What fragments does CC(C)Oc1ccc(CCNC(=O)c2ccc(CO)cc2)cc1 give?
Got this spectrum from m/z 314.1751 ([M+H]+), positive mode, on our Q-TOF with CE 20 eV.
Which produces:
**LARGE** 135.0447
**MEDIUM** 121.0654, 163.1125, 314.1759
**SMALL** 272.1288
